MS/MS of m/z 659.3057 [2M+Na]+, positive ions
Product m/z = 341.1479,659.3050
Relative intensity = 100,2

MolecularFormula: C17H22N2O4. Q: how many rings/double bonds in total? 8. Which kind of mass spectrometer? Bruker timsTOF Pro 2. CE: 20 eV. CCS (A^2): 254.0.
